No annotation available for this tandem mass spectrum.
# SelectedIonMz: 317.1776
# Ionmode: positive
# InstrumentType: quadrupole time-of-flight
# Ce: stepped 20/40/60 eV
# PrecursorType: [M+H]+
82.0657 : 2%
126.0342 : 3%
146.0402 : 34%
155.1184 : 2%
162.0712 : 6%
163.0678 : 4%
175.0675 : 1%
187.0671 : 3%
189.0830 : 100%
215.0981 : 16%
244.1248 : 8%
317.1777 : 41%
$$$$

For [M+H]+ the neutral molecule weighs 317.1776 - 1.0073 = 316.1703.
Formula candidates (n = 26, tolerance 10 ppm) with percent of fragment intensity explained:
C17H21FN4O +1.2 ppm, 100%
C10H18F2N10 +6.1 ppm, 77%
C12H24N6O2S +6.9 ppm, 96%
Since C17H21FN4O explains more fragment intensity than any rival, it was chosen (+1.2 ppm, RDBE 9).
Fragment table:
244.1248 C14H15FN3+, loss of C3H7NO
215.0981 C13H12FN2+, loss of C4H10N2O
189.0830 C11H10FN2+, loss of C6H12N2O
187.0671 C11H8FN2+, loss of C6H14N2O
163.0678 C9H8FN2+, loss of C8H14N2O
146.0402 C9H5FN+, loss of C8H17N3O
126.0342 C9H4N+, loss of C8H18FN3O
Assign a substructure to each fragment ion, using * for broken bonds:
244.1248 *CN1CCN(c2ccc3ccc(F)cc3n2)CC1
215.0981 *CCN(CC*)c1ccc2ccc(F)cc2n1
163.0678 *N(*)c1ccc2ccc(F)cc2n1
146.0402 *c1ccc2ccc(F)cc2n1
Our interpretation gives N-ethyl-2-[4-(7-fluoroquinolin-2-yl)piperazin-1-yl]acetamide (C17H21FN4O): CCNC(=O)CN1CCN(c2ccc3ccc(F)cc3n2)CC1
